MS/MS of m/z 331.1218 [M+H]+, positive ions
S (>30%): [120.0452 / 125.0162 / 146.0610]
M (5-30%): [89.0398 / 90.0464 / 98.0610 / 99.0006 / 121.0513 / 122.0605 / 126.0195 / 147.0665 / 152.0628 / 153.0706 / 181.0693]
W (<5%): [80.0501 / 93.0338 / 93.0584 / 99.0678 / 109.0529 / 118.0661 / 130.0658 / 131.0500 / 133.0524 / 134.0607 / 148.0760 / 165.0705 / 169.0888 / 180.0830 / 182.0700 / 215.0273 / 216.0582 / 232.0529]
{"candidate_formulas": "C18H19ClN2O2 (+3.1 ppm), C8H17ClF2N8O2 (+4.3 ppm), C14H23N2O3PS (-6.6 ppm), C10H20F2N4O4S (-8.5 ppm); 65 CHNOPSFCl formulas within 10 ppm", "formula": "C18H19ClN2O2", "smiles": "CN1CCC(Nc2ccccc2OCc2cccc(Cl)c2)C1=O", "instrument": "Bruker timsTOF Pro 2", "collision_energy": "60 eV", "ccs": "173.1"}
